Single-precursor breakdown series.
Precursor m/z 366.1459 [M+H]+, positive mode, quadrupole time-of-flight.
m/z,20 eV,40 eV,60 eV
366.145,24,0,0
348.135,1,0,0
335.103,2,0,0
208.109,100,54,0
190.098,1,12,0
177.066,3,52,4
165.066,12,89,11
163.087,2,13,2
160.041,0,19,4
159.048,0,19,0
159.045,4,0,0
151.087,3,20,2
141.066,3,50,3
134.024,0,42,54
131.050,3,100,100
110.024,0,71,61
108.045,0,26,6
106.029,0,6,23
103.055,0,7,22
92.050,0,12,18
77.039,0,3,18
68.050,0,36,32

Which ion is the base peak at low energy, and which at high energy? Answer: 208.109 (C10H14N3O2+) and 131.050 (C9H7O+), respectively.
Interpreted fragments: 208.109 C10H14N3O2+; 190.098 C10H12N3O+; 177.066 C9H9N2O2+; 165.066 C8H9N2O2+; 163.087 C9H11N2O+; 160.041 C9H6NO2+; 151.087 C8H11N2O+; 141.066 C6H9N2O2+. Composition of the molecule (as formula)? C20H19N3O4. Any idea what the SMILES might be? N(C)C(=O)c1ncoc1C1C2CC1N(C(=O)Cc1cc3ccccc3o1)C2.
